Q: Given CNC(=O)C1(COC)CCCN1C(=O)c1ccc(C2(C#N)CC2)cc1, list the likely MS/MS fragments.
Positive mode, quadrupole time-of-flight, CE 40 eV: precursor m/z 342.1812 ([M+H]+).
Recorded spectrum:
170.061, 100% = C11H8NO+; 115.055, 8% = C9H7+; 142.067, 7% = C10H8N+; 141.058, 2% = C10H7N+
